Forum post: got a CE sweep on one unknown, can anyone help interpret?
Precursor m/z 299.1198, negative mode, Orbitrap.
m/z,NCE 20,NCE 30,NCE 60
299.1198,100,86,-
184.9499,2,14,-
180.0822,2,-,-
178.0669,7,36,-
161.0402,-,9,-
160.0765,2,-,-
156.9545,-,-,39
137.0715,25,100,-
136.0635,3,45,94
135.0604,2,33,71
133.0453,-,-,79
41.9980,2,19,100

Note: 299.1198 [C17H16FN2O2-] is the top peak at low CE, replaced by 41.9980 [CNO-] once the energy is high.
1. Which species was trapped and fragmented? [M-H]-
2. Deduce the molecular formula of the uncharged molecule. C17H17FN2O2
3. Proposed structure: O=C(Nc1noc2c1CCCC2)C1CC1c1ccc(F)cc1
